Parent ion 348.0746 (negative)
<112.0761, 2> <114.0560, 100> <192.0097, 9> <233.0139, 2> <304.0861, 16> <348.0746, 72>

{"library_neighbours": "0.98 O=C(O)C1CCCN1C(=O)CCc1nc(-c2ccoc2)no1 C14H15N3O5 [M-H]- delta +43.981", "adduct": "[M-H]-", "neutral_mass": "349.0829", "formula": "C16H16ClN3O4", "fragments": "304.0861 C15H15ClN3O2-, 114.0560 C5H8NO2-", "smiles": "C1CCN(C(=O)CCc2nc(-c3ccc(Cl)cc3)no2)C1C(=O)O", "instrument": "Bruker timsTOF Pro 2", "collision_energy": "stepped 20/40/60 eV", "ccs": "189.3"}
